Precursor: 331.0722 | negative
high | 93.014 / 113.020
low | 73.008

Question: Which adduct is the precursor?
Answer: [M-H]-
Question: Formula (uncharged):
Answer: C17H14F2N2OS
Question: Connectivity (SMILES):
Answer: CC1CCc2sc(NC(=O)c3c(F)cccc3F)c(C#N)c2C1
Question: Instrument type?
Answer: Orbitrap ID-X
Question: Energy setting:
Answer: NCE 60
